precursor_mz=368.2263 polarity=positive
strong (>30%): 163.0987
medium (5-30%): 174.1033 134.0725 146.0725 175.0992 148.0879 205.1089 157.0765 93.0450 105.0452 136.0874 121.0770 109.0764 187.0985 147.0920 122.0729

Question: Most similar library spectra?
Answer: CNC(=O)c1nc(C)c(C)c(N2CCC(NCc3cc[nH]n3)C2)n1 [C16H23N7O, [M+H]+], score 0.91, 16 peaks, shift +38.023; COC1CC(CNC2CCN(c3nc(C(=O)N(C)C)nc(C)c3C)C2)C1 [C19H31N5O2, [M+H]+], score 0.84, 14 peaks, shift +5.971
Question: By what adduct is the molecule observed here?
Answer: [M+H]+
Question: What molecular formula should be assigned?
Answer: C18H27F2N5O
Question: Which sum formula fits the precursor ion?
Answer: C18H28F2N5O+
Question: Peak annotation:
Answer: 205.1089 C10H13N4O+, 157.0765 C10H9N2+, 136.0874 C7H10N3+, 109.0764 C6H9N2+, 105.0452 C6H5N2+
Question: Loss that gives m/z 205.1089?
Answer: C8H15F2N
Question: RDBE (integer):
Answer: 7
Question: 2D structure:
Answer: CNC(=O)c1nc(C)c(C)c(N2CCC(NC(C)C3CC(F)(F)C3)C2)n1
Question: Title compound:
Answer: 4-[(3R)-3-{[1-(3,3-difluorocyclobutyl)ethyl]amino}pyrrolidin-1-yl]-N,5,6-trimethylpyrimidine-2-carboxamide
Question: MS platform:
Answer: Bruker timsTOF Pro 2
Question: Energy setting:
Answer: 60 eV
Question: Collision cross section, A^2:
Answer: 185.9
